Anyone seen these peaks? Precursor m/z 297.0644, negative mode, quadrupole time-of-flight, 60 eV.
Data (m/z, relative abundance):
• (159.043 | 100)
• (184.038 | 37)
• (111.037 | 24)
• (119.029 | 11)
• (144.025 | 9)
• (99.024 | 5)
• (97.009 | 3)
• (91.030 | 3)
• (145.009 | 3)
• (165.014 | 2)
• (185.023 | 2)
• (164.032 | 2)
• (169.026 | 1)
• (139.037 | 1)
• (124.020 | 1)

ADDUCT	[M-H]-
FORMULA	C14H10F4N2O
SMILES	FC(F)(F)c1cccc(CC(=O)Nc2ccncc2F)c1
